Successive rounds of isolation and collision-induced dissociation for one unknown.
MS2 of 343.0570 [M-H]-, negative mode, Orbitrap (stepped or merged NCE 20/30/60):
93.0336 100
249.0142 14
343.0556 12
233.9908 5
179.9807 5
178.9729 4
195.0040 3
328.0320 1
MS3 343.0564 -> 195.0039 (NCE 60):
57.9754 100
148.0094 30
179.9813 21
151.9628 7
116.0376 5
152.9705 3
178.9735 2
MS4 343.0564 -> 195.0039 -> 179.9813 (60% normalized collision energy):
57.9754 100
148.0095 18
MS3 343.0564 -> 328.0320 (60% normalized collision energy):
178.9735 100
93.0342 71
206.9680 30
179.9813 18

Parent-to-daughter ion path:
C17H15N2O2S2- -(CH3)-> C16H12N2O2S2-
1. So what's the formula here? C17H16N2O2S2
2. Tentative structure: CSc1ccc2nc(NC(=O)CCOc3ccccc3)sc2c1
